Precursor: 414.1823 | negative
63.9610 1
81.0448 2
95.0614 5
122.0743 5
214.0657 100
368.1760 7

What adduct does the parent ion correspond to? [M+HCOO]-. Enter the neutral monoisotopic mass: 369.1835. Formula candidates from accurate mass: C16H27N5O3S (+1.7 ppm), C11H28ClN9OS (+4.0 ppm), C21H27N3OS (-9.2 ppm); 49 CHNOPSFCl formulas within 10 ppm. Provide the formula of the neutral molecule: C16H27N5O3S. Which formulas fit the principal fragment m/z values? 368.1760 C16H26N5O3S-; 214.0657 C8H12N3O2S-; 95.0614 C5H7N2-. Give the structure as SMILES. CCN(CCNC(=O)N1CCS(=O)(=O)CC1c1cnn(C)c1)C1CC1. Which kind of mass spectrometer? Bruker timsTOF Pro 2. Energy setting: 20/40/60 eV combined. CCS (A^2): 197.5.
